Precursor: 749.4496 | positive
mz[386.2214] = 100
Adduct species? [2M+Na]+. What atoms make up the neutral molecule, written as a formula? C23H29N3O. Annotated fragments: 386.2214 C23H29N3NaO+. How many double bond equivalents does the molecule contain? 11. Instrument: Bruker timsTOF Pro 2. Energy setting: 60 eV. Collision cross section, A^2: 250.7.
